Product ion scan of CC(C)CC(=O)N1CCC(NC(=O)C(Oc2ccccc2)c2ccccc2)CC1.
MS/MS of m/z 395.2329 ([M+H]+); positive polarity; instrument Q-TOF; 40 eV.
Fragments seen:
MAJOR (over 30%): 82.066 84.081 146.097 217.134
MODERATE (5 to 30%): 91.054 111.092 134.097 183.081
CCS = 198.6
